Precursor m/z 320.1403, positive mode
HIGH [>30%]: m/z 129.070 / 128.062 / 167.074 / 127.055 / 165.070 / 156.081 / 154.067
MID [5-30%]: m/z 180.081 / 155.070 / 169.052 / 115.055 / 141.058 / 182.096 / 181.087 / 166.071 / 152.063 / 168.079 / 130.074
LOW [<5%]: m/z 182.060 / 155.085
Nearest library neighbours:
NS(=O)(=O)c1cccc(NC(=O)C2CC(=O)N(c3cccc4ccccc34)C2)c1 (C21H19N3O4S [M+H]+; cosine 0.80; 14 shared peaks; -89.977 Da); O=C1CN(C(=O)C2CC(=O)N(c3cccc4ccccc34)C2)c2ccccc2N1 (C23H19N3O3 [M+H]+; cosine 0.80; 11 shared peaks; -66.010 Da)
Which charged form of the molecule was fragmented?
[M+H]+
Formula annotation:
C19H17N3O2
What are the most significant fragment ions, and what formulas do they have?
167.074 C12H9N+; 129.070 C10H9+; 128.062 C10H8+
Which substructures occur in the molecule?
lactam; benzene ring
2D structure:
O=C1CC(c2nc(C3CC3)no2)CN1c1cccc2ccccc12
MS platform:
Bruker timsTOF Pro 2
Energy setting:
60 eV
Collision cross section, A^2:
176.3
